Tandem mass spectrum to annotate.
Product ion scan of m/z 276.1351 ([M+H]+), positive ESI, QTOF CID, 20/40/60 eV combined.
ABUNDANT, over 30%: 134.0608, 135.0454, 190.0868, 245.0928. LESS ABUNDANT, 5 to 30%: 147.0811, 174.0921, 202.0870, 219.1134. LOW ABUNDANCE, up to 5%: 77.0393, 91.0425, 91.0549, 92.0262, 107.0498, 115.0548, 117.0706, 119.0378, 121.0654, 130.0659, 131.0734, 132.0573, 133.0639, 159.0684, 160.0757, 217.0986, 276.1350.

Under [M+H]+, neutral M equals 276.1351 - 1.0073 = 275.1278 Da.
17 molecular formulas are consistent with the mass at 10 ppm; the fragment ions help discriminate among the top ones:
C6H19ClFN7O2 +2.0 ppm, 67%
C14H17N3O3 +3.0 ppm, 86%
C9H18ClN7O +6.1 ppm, 81%
C8H18N7O2P +6.8 ppm, 54%
The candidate C14H17N3O3 wins on explained fragment intensity; error +3.0 ppm, RDBE 8.
Candidate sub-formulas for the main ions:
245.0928 C13H13N2O3+, loss of methylamine (CH5N)
219.1134 C12H15N2O2+, loss of C2H3NO
202.0870 C12H12NO2+, loss of C2H6N2O
190.0868 C11H12NO2+, loss of C3H6N2O
174.0921 C11H12NO+, loss of C3H6N2O2
134.0608 C8H8NO+, loss of C6H10N2O2
131.0734 C9H9N+, loss of C5H9N2O3
91.0549 C7H7+, loss of C7H11N3O3
77.0393 C6H5+, loss of C8H13N3O3; phenyl
Bond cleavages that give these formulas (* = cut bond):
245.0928 *C(=O)NCCc1coc(-c2ccc(OC)cc2)n1
219.1134 *NCCc1coc(-c2ccc(OC)cc2)n1
202.0870 *CCc1coc(-c2ccc(OC)cc2)n1
190.0868 *Cc1coc(-c2ccc(OC)cc2)n1
Structure: N(CCc1coc(-c2ccc(OC)cc2)n1)C(=O)NC (C14H17N3O3).
